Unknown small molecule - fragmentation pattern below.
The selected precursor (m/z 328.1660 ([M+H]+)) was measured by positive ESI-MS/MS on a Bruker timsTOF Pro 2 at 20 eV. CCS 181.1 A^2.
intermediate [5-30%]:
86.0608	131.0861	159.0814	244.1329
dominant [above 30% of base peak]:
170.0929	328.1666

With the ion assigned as [M+H]+, the free molecule has mass 328.1660 - 1.0073 = 327.1587.
36 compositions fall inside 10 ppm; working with C18H21N3O3 (+1.3 ppm; RDBE 10).
Going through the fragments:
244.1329 C15H18NO2+, loss of C3H4N2O
170.0929 C7H12N3O2+, loss of C11H10O
159.0814 C11H11O+, loss of C7H11N3O2
131.0861 C10H11+, loss of C8H11N3O3
86.0608 C4H8NO+, loss of C14H14N2O2
Conclusion: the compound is Cc1ccc(C=CCC(=O)N2CC(O)CC2c2nc(C)no2)cc1, formula C18H21N3O3.
